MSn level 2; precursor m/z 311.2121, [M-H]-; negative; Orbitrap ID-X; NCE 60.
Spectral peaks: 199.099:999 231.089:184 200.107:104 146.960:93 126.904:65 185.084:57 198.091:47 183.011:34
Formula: C20H28N2O
Smiles: CCc1ccc2[nH]c(C)c(CN3CCCCC3CC)c(=O)c2c1
Name: 6-ethyl-3-[(2-ethyl-1-piperidinyl)methyl]-2-methyl-4-quinolinol
